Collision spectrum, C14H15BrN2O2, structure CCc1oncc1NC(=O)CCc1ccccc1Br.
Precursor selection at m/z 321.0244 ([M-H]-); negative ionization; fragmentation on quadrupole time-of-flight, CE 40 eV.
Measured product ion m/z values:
```text
78.9193/100 Br-
139.0512/57 C6H7N2O2-
111.0565/38 C5H7N2O-
95.0239/15 C4H3N2O-
112.0397/12
138.0420/12 C6H6N2O2-
84.0449/4 C4H6NO-
83.0241/3 C3H3N2O-
```
CCS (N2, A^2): 165.5
